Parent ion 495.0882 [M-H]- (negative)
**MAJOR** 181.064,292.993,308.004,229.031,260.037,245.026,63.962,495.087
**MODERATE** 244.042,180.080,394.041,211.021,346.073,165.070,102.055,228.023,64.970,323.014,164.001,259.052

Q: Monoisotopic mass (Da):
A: 496.0974
Q: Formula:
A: C21H24N2O8S2
Q: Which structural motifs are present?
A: carboxylic acid, sulfonamide, benzene ring
Q: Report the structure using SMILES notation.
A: C(=O)(O)C(CC)NS(=O)(=O)c1ccc2c(c1)Cc1cc(S(=O)(=O)NC(CC)C(=O)O)ccc1-2
Q: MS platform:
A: Orbitrap ID-X
Q: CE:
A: merged NCE 20/45/60
